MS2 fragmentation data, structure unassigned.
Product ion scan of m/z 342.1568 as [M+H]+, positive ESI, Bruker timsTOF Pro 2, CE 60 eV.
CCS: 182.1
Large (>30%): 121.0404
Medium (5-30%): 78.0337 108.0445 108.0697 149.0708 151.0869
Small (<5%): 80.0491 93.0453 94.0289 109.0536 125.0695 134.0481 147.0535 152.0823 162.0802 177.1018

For [M+H]+ the neutral molecule weighs 342.1568 - 1.0073 = 341.1495.
Exam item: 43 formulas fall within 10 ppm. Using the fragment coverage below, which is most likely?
C14H20FN5O4 -1.2 ppm, 100%
C17H19N5O3 +2.2 ppm, 100%
C15H24N3O4P -2.7 ppm, 100%
Fragment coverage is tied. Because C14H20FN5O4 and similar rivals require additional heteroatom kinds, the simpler C17H19N5O3 is chosen (+2.2 ppm; RDBE 11).
Can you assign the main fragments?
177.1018 C10H13N2O+, loss of C7H7N3O2
151.0869 C8H11N2O+, loss of C9H9N3O2
149.0708 C8H9N2O+, loss of C9H11N3O2
121.0404 C6H5N2O+, loss of C11H15N3O2
108.0697 C6H8N2+, loss of C11H12N3O3
108.0445 C6H6NO+, loss of C11H14N4O2
94.0289 C5H4NO+, loss of C12H16N4O2
93.0453 C5H5N2+, loss of C12H15N3O3
78.0337 C5H4N+, loss of C12H16N4O3
Name: 2-[4-(4-methoxypyridin-2-yl)piperazin-1-yl]-2-oxo-N-(pyridin-3-yl)acetamide; Formula: C17H19N5O3; SMILES: COc1ccnc(N2CCN(C(=O)C(=O)Nc3cccnc3)CC2)c1
